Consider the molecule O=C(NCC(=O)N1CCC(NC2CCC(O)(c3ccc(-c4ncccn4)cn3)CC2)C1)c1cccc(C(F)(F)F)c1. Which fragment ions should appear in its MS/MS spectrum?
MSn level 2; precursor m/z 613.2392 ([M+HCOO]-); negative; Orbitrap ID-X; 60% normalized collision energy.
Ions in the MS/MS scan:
44.9978 <7> 99.0197 <3> 112.0764 <3> 113.0352 <24> 144.0250 <14> 145.0265 <24> 162.0359 <3> 164.0313 <24> 180.0260 <18> 184.0374 <100> 200.0320 <10> 212.0822 <3> 228.0269 <78>
